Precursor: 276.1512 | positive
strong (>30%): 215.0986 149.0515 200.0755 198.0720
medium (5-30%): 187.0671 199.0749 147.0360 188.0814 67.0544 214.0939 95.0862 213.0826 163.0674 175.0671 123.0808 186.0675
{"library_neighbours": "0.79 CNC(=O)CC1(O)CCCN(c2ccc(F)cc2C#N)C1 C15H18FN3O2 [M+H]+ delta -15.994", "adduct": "[M+H]+", "candidate_formulas": "C15H18FN3O (+1.9 ppm), C12H19F2N3O2 (-2.2 ppm), C8H15F2N9 (+7.5 ppm); 12 CHNOPSFCl formulas within 10 ppm", "formula": "C15H18FN3O", "smiles": "NC(=O)CC1CCCN(c2cccc(F)c2C#N)CC1", "instrument": "Bruker timsTOF Pro 2", "collision_energy": "40 eV", "ccs": "158.9"}
